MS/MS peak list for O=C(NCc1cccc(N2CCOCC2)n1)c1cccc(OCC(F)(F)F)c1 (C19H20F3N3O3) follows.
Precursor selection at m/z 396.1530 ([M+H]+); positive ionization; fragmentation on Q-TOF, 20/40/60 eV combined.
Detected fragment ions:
396.1551:100[C19H21F3N3O3+] 203.0331:44[C9H6F3O2+] 177.1031:20 175.0374:10[C8H6F3O+] 111.0248:8 133.0768:4 83.0300:3[C2H5F2O+] 106.0659:2 127.0364:2 120.0719:2
